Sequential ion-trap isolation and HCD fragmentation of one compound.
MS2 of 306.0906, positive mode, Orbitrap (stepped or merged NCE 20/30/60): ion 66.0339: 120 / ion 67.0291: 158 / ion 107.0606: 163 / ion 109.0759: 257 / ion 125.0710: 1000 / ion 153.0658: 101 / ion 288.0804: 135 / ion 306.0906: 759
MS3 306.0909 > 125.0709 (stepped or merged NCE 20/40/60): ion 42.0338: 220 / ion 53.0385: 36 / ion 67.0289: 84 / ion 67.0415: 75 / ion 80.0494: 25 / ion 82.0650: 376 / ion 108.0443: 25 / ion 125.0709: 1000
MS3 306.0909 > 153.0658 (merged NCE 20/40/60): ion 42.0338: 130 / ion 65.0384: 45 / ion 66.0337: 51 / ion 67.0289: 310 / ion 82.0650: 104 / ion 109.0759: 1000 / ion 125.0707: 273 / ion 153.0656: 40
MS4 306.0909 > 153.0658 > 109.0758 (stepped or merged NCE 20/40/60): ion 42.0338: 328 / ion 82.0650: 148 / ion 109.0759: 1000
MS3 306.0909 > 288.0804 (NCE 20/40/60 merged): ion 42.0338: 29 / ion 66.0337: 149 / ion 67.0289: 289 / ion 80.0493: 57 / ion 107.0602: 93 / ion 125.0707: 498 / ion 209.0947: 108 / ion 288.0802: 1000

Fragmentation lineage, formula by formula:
C14H16N3O3S+ -(H2O)-> C14H14N3O2S+
{"adduct": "[M+H]+", "formula": "C14H15N3O3S", "smiles": "Cc1cc(C)nc(C(=O)Nc2ccc(S(C)(=O)=O)cc2)n1"}
